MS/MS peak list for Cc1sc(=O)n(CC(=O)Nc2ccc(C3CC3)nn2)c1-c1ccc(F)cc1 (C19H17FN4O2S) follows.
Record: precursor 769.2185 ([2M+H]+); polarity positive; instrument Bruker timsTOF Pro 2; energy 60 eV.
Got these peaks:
mass/charge   rel. int.       label
-----------------------------------
   136.0873         890    C7H10N3+
   194.0380         115
   222.0385        1000  C11H9FNOS+
CCS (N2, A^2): 275.6
